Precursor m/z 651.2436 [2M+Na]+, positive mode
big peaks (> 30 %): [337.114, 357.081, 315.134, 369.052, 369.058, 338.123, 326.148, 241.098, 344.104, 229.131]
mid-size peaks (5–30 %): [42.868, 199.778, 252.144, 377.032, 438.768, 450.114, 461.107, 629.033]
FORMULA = C17H18N2O4
FRAGMENTS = 241.098 C14H13N2O2+
SMILES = CC(Cc1ccc(NC(=O)c2cc(C3CC3)no2)cc1)C(=O)O
NAME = 3-[4-(3-cyclopropyl-1,2-oxazole-5-amido)phenyl]-2-methylpropanoic acid
INSTRUMENT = Bruker timsTOF Pro 2
COLLISION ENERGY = 40 eV
CCS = 247.0
